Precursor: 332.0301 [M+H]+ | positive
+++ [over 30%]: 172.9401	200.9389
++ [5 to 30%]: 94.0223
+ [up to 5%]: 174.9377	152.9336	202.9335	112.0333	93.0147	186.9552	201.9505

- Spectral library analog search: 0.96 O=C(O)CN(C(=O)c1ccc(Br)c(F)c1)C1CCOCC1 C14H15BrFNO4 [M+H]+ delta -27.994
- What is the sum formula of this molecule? C13H15BrFNO3
- Deduce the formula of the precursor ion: C13H16BrFNO3+
- Proposed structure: COC1CC(CO)N(C(=O)c2ccc(F)cc2Br)C1
- Instrument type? Bruker timsTOF Pro 2
- Which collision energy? 60 eV
- CCS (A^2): 159.4
